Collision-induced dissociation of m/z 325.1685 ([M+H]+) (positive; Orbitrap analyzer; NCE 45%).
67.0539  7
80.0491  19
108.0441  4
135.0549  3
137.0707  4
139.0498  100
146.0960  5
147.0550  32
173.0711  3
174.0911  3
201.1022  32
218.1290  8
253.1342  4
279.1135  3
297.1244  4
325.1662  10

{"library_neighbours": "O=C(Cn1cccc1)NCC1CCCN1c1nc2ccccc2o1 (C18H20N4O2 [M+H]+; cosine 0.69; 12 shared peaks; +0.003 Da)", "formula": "C15H24N4O2S", "fragments": "147.0550 C8H7N2O+, 139.0498 C6H7N2O2+, 80.0491 C5H6N+", "smiles": "COc1nn(C)cc1C(=O)N1CCCN(C2CCSC2)CC1"}
